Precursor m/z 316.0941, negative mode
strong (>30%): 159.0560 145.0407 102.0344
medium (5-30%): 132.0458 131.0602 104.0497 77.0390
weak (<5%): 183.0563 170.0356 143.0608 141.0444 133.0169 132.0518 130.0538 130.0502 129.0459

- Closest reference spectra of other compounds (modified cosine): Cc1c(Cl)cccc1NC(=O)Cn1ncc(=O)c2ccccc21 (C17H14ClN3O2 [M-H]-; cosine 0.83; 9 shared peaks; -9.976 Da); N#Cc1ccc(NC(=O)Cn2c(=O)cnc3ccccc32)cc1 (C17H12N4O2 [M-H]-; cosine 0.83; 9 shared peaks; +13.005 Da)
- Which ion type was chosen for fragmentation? [M-H]-
- From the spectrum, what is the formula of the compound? C15H15N3O5
- Notes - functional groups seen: carboxylic acid, amide, benzene ring, morpholine, pyrimidine
- SMILES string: C1COCC(C(=O)O)N1C(=O)Cn1cnc2ccccc2c1=O
- Instrument: Bruker timsTOF Pro 2
- CE: 60 eV
- CCS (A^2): 251.9
